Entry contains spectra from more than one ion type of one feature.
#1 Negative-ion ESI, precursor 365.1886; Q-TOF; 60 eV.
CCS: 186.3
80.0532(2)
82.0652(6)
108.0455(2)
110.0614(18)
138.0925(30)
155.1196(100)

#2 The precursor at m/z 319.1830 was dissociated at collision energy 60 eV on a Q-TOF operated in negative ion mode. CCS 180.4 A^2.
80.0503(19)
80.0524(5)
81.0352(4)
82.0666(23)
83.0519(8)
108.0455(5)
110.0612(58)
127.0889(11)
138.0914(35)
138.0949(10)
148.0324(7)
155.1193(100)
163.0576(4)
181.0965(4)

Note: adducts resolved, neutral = 320.1904 from 365.1886 as [M+HCOO]-, 320.1903 from 319.1830 as [M-H]-.
{"formula": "C18H25FN2O2", "fragments": "from the [M-H]- precursor, 155.1193 C8H15N2O-; 138.0914 C8H12NO-; 110.0612 C6H8NO-; 82.0666 C5H8N-; 80.0503 C5H6N-", "smiles": "CCNC(=O)C1(NC(=O)CC(C)c2cccc(F)c2)CCCC1"}
